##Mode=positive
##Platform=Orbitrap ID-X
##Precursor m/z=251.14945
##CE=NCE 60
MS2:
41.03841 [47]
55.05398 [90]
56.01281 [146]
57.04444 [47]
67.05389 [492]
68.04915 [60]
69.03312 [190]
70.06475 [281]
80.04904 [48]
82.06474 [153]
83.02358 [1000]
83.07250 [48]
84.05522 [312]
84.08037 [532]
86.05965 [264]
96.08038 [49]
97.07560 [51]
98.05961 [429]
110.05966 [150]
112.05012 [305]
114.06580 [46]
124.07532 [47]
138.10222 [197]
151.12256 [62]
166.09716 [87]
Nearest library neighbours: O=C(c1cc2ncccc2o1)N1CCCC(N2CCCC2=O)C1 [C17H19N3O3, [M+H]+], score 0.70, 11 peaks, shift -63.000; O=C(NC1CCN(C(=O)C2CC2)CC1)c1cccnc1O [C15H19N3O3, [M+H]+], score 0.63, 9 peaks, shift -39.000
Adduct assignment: [M+H]+
MONOISOTOPIC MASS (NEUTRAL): 250.1430
Which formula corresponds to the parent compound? C12H18N4O2
Propose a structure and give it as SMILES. C1CCC(N2CCCC2=O)CN1c1nnc(C)o1
